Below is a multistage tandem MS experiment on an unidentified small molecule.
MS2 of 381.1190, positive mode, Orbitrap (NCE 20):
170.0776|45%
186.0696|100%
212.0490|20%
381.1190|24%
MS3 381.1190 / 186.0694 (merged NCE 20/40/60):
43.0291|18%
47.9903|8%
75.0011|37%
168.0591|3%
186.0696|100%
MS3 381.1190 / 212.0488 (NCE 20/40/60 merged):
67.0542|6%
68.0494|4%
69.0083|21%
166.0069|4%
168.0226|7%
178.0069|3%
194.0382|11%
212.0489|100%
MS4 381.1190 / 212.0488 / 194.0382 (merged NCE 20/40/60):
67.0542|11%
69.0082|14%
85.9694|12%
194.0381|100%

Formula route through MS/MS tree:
C17H19F2N4O2S+, minus C10H7F2NO gives C7H12N3OS+
C17H19F2N4O2S+, minus C9H9F2N gives C8H10N3O2S+, minus H2O gives C8H8N3OS+
- Which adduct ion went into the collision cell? [M+H]+
- Molecular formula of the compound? C17H18F2N4O2S
- Suggested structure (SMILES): n1nc(NC(=O)NC2CC2c2c(F)cccc2F)sc1C1CCOCC1
